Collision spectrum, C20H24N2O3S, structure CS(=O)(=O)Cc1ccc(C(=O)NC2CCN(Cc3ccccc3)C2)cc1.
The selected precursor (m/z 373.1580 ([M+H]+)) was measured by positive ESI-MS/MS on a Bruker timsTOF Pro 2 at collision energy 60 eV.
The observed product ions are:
mz_array <- c(132.081, 118.042, 91.055, 90.047, 89.039, 65.039)
intensity_array <- c(3, 29, 100, 26, 5, 3)
